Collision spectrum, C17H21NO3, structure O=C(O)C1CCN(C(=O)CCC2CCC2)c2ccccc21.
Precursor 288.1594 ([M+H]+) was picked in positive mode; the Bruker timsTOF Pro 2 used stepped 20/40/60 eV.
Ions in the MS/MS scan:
- 77.0395 <21> C6H5+
- 83.0866 <24> C6H11+
- 91.0552 <26> C7H7+
- 93.0710 <51> C7H9+
- 105.0707 <21> C8H9+
- 111.0813 <107> C7H11O+
- 115.0551 <51> C9H7+
- 117.0583 <112> C8H7N+
- 130.0660 <44> C9H8N+
- 132.0818 <1000> C9H10N+
- 178.0873 <678> C10H12NO2+
- 242.1545 <44> C16H20NO+
- 288.1609 <104> C17H22NO3+
